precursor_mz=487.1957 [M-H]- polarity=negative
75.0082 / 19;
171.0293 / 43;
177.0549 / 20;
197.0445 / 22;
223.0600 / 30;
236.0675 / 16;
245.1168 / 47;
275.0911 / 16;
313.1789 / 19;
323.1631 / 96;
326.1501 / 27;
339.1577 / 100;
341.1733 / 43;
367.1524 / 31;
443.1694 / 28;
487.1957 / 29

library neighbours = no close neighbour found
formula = C26H32O9
fragments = 339.1577 C21H23O4-, 323.1631 C21H23O3-, 245.1168 C15H17O3-
rdbe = 11
smiles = C=C1CC2C3(C)C(=C(O)C(=O)C2(C)C2(C(=O)OC)C(=O)C(C)OC(=O)C12C)C(C)(C)C(=O)CC3O
instrument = Orbitrap ID-X
collision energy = 45% (normalized)
